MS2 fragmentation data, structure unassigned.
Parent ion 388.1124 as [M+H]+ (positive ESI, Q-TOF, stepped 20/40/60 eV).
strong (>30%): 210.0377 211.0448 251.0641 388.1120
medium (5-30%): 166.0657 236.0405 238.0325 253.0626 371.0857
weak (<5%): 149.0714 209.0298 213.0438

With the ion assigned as [M+H]+, the free molecule has mass 388.1124 - 1.0073 = 387.1051.
Taking C22H17N3O2S from the 143 candidates at 10 ppm (+2.5 ppm error, RDBE 16).
Fragment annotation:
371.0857 C22H15N2O2S+, loss of ammonia (H3N)
251.0641 C15H11N2S+, loss of C7H7NO2
238.0325 C14H8NOS+, loss of C8H10N2O
236.0405 C14H8N2S+, loss of C8H10NO2
211.0448 C13H9NS+, loss of C9H9N2O2
210.0377 C13H8NS+, loss of C9H10N2O2
209.0298 C13H7NS+, loss of C9H11N2O2
Assign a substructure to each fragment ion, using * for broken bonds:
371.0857 *C(=O)c1ccc(N(C)C(=O)c2cc(-c3cccs3)nc3ccccc23)cc1
238.0325 *C(=O)c1cc(-c2cccs2)nc2ccccc12
211.0448 *c1cc(-c2cccs2)nc2ccccc12
210.0377 *c1cc(-c2cccs2)nc2ccccc12
Result: N-(4-carbamoylphenyl)-N-methyl-2-(thiophen-2-yl)quinoline-4-carboxamide | C22H17N3O2S | CN(C(=O)c1cc(-c2cccs2)nc2ccccc12)c1ccc(C(N)=O)cc1
